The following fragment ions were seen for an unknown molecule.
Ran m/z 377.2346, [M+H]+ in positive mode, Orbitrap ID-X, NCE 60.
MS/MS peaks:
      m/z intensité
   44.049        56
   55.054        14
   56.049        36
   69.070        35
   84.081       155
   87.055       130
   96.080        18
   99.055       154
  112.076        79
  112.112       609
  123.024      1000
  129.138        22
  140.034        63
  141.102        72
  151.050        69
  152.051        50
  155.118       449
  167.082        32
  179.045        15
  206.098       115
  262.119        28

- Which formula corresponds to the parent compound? C20H29FN4O2
- Which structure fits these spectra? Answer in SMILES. O=C(NCCN1CCCCC1)NC1CCN(C(=O)c2ccccc2F)CC1
